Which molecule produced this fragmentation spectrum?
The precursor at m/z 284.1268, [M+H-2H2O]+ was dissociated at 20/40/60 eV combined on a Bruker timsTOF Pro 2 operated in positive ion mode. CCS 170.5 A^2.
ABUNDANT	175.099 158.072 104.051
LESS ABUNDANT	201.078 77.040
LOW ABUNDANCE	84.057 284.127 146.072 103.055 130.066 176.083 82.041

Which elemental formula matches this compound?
C17H21NO5
Canonical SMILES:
O=C(O)C1CCN(C(=O)c2ccccc2OCC2CCCO2)C1
